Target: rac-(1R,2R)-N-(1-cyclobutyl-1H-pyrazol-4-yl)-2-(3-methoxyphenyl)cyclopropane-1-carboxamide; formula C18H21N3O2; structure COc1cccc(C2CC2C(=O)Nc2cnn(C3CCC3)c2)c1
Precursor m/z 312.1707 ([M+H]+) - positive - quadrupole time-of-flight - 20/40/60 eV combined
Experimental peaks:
Major (>30%): 258.1246, 312.1717
Moderate (5-30%): 131.0502, 147.0815, 160.0534, 175.0762, 270.1243
Minor (<5%): 115.0551
CCS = 190.4
